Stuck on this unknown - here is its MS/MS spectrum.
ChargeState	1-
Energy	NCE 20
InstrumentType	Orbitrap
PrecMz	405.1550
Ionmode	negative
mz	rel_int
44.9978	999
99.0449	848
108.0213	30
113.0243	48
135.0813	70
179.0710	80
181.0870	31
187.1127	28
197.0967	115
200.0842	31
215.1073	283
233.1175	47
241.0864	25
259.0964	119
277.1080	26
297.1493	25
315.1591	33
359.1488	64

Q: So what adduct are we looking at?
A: [M+HCOO]-
Q: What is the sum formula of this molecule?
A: C20H24O6
Q: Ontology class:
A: Lipids and lipid-like molecules > Prenol lipids > Terpene lactones
Q: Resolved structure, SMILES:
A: C=C1C(=O)OC2C(OC(=O)C(C)=CC)C(C)=CC(=O)C=C(C)CC(O)C12
